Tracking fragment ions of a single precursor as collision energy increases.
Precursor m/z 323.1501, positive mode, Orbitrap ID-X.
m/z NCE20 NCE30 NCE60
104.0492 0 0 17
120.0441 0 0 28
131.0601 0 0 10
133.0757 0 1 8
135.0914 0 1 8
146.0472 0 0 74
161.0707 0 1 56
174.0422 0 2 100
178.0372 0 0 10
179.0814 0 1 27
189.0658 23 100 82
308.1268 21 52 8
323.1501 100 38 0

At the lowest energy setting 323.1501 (C18H19N4O2+) is the base peak; at the highest, 174.0422 (C9H6N2O2+) is.
1. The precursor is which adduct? [M+H]+
2. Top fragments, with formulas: 308.1268 C17H16N4O2+; 189.0658 C10H9N2O2+; 174.0422 C9H6N2O2+; 161.0707 C9H9N2O+; 146.0472 C8H6N2O+; 131.0601 C8H7N2+; 104.0492 C7H6N+
3. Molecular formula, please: C18H18N4O2
4. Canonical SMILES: COc1c2ccc(C(=O)N3CCCc4cnccc43)cc2nn1C
